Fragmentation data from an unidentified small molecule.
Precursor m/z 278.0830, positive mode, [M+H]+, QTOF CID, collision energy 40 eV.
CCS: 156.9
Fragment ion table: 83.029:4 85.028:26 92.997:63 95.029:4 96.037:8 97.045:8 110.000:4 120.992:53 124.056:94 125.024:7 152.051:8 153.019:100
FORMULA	C14H12FNO4
SMILES	CN(C(=O)c1cc(C(=O)OC)co1)c1ccc(F)cc1
